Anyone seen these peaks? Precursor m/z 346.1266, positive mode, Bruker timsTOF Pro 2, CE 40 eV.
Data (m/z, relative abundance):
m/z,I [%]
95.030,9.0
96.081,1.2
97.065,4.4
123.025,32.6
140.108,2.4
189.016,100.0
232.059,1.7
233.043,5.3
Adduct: [M+H]+
Neutral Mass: 345.1188
Formula: C16H18F3NO4
Smiles: O=C(c1ccccc1OC(F)(F)F)N1CCOC2(CCOCC2)C1
